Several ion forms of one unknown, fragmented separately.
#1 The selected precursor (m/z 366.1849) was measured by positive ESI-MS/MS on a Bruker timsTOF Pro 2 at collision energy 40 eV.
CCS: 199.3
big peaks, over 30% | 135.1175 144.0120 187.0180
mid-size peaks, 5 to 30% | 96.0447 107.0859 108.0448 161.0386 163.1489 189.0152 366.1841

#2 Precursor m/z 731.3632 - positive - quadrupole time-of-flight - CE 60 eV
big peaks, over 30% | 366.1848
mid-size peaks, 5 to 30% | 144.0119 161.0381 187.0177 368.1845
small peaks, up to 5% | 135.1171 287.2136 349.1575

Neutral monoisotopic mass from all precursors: 365.1776 from 366.1849 as [M+H]+; 365.1780 from 731.3632 as [2M+H]+.
{"formula": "C18H27N3O3S", "fragments": "from the [2M+H]+ precursor, 366.1848 C18H28N3O3S+, 161.0381 C5H9N2O2S+, 144.0119 C5H6NO2S+", "smiles": "Cn1cc(S(N)(=O)=O)cc1C(=O)NCCC12CC3CC(CC(C3)C1)C2"}
